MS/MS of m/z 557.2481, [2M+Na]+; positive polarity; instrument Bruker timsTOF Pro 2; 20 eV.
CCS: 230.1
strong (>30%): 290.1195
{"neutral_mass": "267.1293", "formula": "C14H21NO2S", "fragments": "290.1195 C14H21NNaO2S+"}
